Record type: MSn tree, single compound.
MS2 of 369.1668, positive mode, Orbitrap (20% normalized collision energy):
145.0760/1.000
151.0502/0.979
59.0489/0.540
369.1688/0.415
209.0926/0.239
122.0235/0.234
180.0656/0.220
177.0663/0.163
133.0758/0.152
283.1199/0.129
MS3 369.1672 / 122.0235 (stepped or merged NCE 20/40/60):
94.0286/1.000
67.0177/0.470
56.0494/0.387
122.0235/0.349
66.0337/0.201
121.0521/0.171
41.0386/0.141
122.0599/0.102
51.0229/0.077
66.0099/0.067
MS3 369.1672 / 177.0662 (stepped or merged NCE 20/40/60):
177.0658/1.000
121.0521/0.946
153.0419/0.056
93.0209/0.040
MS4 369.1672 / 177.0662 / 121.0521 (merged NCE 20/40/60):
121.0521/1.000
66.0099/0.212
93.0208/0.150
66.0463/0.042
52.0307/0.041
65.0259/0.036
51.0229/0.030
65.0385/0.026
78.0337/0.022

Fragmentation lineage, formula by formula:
C18H21N6O3+, minus C12H17N5O gives C6H4NO2+
C18H21N6O3+, minus C9H12N4O gives C9H9N2O2+, minus C2H2NO gives C7H7NO+
Question: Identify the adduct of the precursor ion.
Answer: [M+H]+
Question: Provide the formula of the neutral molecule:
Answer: C18H20N6O3
Question: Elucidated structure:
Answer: COCCOc1cc(C(=O)NCc2nnnn2-c2ccc(C)cc2)ccn1
